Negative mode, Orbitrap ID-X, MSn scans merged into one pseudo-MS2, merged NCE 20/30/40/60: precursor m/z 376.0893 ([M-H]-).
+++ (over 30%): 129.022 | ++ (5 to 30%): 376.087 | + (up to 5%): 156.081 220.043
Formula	C18H20ClN3O2S
Smiles	c1(C)ccc2cc(S(=O)(=O)NCCn3nc(C)c(Cl)c3C)ccc2c1
Name	N-[2-(4-chloro-3,5-dimethyl-1H-pyrazol-1-yl)ethyl]-6-methyl-2-naphthalenesulfonamide
